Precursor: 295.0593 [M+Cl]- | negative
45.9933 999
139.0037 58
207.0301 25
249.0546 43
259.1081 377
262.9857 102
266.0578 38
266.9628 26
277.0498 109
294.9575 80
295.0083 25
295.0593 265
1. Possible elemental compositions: C7H13ClN8O (-0.7 ppm), C8H16F3N2O2P (-1.0 ppm), C7H12F4N4O2 (+1.0 ppm), C12H12N4O3 (-4.0 ppm); 13 CHNOPSFCl formulas within 5 ppm
2. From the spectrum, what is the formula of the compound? C12H12N4O3
3. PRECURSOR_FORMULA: C12H12ClN4O3-
4. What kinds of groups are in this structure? amide; nitro; benzene ring; imidazole
5. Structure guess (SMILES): O=C(Cn1ccnc1[N+](=O)[O-])NCc1ccccc1
6. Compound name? Benznidazole
7. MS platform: Orbitrap ID-X
8. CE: NCE 15
